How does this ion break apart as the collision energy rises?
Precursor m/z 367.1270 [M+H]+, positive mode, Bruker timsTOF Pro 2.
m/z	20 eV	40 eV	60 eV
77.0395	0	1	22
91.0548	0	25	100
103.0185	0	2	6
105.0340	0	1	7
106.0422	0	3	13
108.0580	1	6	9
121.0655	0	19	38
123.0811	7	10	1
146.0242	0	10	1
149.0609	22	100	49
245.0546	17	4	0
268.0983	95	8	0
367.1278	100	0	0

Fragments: 268.0983 C16H14NO3+; 245.0546 C10H8F3N2O2+; 146.0242 C8H4NO2+
Formula: C18H17F3N2O3
Smiles: COc1cc(C(=O)Nc2cccc(C(=O)NCC(F)(F)F)c2)ccc1C
Name: 3-methoxy-4-methyl-N-{3-[(2,2,2-trifluoroethyl)carbamoyl]phenyl}benzamide
